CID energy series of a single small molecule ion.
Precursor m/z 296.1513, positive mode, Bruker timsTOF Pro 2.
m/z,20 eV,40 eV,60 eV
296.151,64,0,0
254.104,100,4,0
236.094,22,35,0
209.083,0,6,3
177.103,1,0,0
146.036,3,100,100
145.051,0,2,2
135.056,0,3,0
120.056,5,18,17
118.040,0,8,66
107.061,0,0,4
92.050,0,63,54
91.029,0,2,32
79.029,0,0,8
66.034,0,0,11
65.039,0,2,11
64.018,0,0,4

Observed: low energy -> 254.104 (C13H12N5O+) base peak; high energy -> 146.036 (C7H4N3O+) base peak.
ADDUCT	[M+H]+
FRAGMENTS	254.104 C13H12N5O+; 236.094 C13H10N5+; 146.036 C7H4N3O+; 120.056 C6H6N3+; 118.040 C6H4N3+; 92.050 C6H6N+; 66.034 C4H4N+
FORMULA	C16H17N5O
SMILES	CC(C)N(Cc1ccccn1)C(=O)c1cn2cccnc2n1
NAME	N-(propan-2-yl)-N-[(pyridin-2-yl)methyl]imidazo[1,2-a]pyrimidine-2-carboxamide
